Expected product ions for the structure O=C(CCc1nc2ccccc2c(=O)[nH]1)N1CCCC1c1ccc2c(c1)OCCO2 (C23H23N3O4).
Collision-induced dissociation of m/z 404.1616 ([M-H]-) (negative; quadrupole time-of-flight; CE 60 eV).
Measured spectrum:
171.056	100
176.072	27
135.027	6
199.054	5
148.040	4
176.065	4
CCS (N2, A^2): 275.2
